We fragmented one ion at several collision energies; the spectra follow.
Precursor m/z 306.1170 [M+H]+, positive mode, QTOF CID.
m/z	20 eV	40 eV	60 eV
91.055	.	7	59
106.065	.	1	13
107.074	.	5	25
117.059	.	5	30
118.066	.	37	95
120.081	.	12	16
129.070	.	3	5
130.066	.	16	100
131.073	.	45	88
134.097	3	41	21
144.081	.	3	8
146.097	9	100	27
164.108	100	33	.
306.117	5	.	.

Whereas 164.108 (C10H14NO+) is the most intense fragment under gentle conditions, 130.066 (C9H8N+) prevails under harsh ones.
FORMULA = C16H19NO3S
SMILES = O=S(=O)(Cc1ccccc1NCCCO)c1ccccc1
